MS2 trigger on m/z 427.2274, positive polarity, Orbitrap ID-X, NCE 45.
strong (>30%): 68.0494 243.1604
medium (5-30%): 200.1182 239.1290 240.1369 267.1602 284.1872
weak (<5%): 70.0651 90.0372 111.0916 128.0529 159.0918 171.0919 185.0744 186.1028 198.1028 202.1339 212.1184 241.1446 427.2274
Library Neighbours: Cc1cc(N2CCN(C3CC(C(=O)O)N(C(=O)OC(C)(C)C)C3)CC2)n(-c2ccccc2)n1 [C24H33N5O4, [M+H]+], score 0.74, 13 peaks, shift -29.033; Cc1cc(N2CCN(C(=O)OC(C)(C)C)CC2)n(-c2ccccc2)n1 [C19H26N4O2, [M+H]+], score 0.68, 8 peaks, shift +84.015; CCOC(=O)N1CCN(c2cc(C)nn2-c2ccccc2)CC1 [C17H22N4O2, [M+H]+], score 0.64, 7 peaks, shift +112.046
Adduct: [M+H]+
Neutral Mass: 426.2202
Formula: C22H30N6OS
Fragments: 267.1602 C16H19N4+, 243.1604 C14H19N4+, 68.0494 C4H6N+
Class: Carboxylic acids and derivatives / Amino acids, peptides, and analogues
Groups: amide, secondary amine, tertiary amine, thioether, benzene ring, piperazine, pyrrolidine
Smiles: Cc1cc(N2CCN(C3CNC(C(=O)N4CCSC4)C3)CC2)n(-c2ccccc2)n1
Name: Teneligliptin
